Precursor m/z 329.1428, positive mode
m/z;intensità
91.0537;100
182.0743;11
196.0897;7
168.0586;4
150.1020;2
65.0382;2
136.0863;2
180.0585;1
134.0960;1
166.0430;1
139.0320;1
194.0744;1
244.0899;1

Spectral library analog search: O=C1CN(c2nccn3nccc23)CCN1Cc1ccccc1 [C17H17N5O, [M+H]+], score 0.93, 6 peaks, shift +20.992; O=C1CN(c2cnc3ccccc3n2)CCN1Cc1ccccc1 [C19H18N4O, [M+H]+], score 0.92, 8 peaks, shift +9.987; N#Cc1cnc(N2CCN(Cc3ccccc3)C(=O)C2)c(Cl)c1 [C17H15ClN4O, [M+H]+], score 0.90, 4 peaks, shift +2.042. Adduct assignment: [M+H]+. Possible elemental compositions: C17H20N4OS (-0.8 ppm), C9H22ClFN8S (-1.7 ppm), C14H21FN4O2S (-4.3 ppm); 22 CHNOPSFCl formulas within 5 ppm. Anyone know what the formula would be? C17H20N4OS. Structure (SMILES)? c1ccc(CN2CCN(c3cc(C)nc(SC)n3)CC2=O)cc1. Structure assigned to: 1-benzyl-4-[6-methyl-2-(methylsulfanyl)pyrimidin-4-yl]piperazin-2-one. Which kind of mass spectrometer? Orbitrap ID-X. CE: 60% (normalized).
